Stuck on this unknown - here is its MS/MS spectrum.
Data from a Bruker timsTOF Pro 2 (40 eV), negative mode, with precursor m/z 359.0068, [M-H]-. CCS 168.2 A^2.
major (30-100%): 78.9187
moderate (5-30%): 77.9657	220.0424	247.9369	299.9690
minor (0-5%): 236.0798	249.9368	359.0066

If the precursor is [M-H]-, then M = 359.0068 + 1.0073 = 360.0141 Da.
The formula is C13H17BrN2O3S (-0.7 ppm, RDBE 6).
Interpretation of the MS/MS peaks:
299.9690 C11H11BrNO2S-, loss of C2H5NO
220.0424 C11H10NO2S-, loss of C2H6BrNO
78.9187 Br-, loss of C13H16N2O3S; bromide
77.9657 NO2S-, loss of C13H16BrNO
Parts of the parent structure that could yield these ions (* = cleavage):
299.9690 *C1(NS(=O)(=O)c2cccc(C)c2Br)CCC1
220.0424 *c1c(C)cccc1S(=O)(=O)NC1(*)CCC1
77.9657 *NS(*)(=O)=O
Formula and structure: C13H17BrN2O3S; C1CCC1(CC(N)=O)NS(=O)(=O)c1cccc(C)c1Br
